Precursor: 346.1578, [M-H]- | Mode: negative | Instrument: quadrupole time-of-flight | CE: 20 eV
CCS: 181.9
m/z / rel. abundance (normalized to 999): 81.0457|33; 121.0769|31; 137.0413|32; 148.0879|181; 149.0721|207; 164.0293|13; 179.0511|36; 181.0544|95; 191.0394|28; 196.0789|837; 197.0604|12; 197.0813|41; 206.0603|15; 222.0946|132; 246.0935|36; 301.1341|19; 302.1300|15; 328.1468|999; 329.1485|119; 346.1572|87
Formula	C18H22FN3O3
Smiles	COc1ccc(CCC(=O)NC2CC(O)C2n2cc(C)cn2)cc1F
Name	3-(3-fluoro-4-methoxyphenyl)-N-[(1S,2R,3R)-3-hydroxy-2-(4-methyl-1H-pyrazol-1-yl)cyclobutyl]propanamide
